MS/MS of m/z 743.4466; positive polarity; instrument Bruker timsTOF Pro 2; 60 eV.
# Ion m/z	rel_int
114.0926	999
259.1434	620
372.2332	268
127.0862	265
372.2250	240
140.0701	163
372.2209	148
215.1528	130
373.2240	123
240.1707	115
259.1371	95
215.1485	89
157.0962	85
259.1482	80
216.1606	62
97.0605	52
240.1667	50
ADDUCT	[2M+H]+
NEUTRAL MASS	371.2209
FORMULA	C21H29N3O3
FRAGMENTS	259.1434 C15H19N2O2+, 240.1707 C12H22N3O2+, 215.1528 C14H19N2+, 157.0962 C7H13N2O2+, 140.0701 C7H10NO2+, 127.0862 C6H11N2O+, 114.0926 C6H12NO+
SMILES	O=C(CCc1ccccc1)N1CCC(NC(=O)N2CCC3(COC3)C2)CC1
